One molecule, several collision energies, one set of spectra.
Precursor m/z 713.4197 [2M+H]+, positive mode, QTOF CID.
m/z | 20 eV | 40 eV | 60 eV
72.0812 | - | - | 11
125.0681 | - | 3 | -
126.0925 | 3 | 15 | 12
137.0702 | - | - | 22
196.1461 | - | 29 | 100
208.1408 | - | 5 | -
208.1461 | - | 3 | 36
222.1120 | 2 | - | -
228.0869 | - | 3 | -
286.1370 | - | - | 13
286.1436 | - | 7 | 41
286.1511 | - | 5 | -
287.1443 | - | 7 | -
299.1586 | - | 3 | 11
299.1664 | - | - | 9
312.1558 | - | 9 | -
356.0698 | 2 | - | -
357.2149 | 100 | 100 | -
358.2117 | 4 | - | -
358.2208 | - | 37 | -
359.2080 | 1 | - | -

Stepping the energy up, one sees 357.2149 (C17H25N8O+) lose its lead to 196.1461 (C10H18N3O+).
- Which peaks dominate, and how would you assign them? 357.2149 C17H25N8O+; 299.1586 C15H19N6O+; 286.1436 C13H16N7O+; 208.1461 C11H18N3O+; 196.1461 C10H18N3O+; 137.0702 C7H9N2O+; 126.0925 C7H12NO+; 72.0812 C4H10N+
- Candidate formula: C17H24N8O
- Suggested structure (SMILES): CCN1CCOC(CNc2ncnc3c2cnn3C)C1c1cncn1C
